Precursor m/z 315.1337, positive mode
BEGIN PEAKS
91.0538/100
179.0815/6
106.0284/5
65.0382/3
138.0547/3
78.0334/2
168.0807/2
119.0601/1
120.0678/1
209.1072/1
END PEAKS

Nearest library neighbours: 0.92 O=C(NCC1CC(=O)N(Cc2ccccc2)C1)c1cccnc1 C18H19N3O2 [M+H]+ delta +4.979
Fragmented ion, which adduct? [M+H]+
Formulas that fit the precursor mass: C17H18N2O4 (-0.7 ppm), C12H19ClN6O2 (+2.0 ppm), C10H18N8O2S (-2.9 ppm); 24 CHNOPSFCl formulas within 5 ppm
Top-ranked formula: C17H18N2O4
Calc. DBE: 10
Report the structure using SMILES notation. COC(=O)C(=Cc1cnc(C)n1Cc1ccccc1)CC(=O)O
Instrument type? Orbitrap ID-X
Energy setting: 60% (normalized)
